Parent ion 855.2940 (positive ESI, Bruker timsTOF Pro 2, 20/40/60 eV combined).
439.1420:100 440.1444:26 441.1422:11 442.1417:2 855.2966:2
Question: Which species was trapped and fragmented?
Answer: [2M+Na]+
Question: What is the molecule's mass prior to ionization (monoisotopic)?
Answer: 416.1518
Question: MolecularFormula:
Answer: C20H24N4O4S
Question: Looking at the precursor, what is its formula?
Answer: C40H48N8NaO8S2+
Question: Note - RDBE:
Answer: 11
